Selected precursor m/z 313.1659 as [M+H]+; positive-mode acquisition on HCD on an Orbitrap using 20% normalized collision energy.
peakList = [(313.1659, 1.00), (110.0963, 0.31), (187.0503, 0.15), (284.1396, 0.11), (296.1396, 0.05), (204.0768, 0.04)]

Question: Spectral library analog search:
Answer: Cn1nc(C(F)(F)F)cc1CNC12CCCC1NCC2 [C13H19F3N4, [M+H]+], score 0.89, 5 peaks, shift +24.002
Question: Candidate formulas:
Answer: C17H20N4O2 (0.0 ppm), C14H21FN4O3 (-3.7 ppm), C12H20F4N4O (+4.2 ppm); 17 CHNOPSFCl formulas within 5 ppm
Question: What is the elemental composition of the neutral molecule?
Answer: C17H20N4O2
Question: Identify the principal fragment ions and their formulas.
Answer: 296.1396 C17H18N3O2+; 284.1396 C16H18N3O2+; 204.0768 C10H10N3O2+; 187.0503 C10H7N2O2+; 110.0963 C7H12N+
Question: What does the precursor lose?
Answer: H3N (ammonia) to 296.1396
Question: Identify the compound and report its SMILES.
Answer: Cc1nc2cc(C(=O)NC3CCNC34CCC4)ccc2c(=O)[nH]1
